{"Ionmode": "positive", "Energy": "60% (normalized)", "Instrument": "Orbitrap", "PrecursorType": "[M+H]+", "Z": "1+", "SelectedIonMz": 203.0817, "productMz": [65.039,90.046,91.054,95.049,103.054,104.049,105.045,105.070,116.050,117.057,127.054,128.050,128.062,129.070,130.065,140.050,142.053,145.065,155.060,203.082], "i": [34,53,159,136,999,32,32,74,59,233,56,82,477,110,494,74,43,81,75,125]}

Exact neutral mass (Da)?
202.0742
What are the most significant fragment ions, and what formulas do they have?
155.060 C10H7N2+, 140.050 C10H6N+, 128.050 C9H6N+, 91.054 C7H7+, 90.046 C7H6+
Fragment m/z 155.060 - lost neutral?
CH4O2
Which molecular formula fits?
C11H10N2O2
In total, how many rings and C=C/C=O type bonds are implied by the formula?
8
Deduced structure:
Cc1ccccc1-c1cc(C(=O)O)[nH]n1
